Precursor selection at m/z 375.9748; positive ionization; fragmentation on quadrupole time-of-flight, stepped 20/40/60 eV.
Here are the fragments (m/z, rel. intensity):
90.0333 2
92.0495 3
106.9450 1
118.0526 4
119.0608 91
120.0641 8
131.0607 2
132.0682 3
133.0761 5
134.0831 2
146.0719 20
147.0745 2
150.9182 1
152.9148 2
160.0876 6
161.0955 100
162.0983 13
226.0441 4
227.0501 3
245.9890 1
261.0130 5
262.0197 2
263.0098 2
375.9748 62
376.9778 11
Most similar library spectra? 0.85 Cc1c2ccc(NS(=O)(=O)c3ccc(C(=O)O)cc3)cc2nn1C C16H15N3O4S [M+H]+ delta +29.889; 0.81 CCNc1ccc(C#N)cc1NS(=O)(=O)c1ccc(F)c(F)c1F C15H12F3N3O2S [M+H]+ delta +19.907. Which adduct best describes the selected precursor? [M+H]+. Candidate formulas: C13H11Cl2N3O2S2 (+1.5 ppm), C8H9Cl2F2N7S2 (-8.2 ppm), C10H12Cl2F5NS2 (-8.8 ppm), C11H10ClF3NO4PS (-8.9 ppm), C13HF4NO8 (+9.9 ppm); 125 CHNOPSFCl formulas within 10 ppm. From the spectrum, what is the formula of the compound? C13H11Cl2N3O2S2. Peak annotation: 161.0955 C9H11N3+, 146.0719 C8H8N3+, 119.0608 C7H7N2+. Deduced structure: CN(C)c1ccc(C#N)c(NS(=O)(=O)c2cc(Cl)sc2Cl)c1.
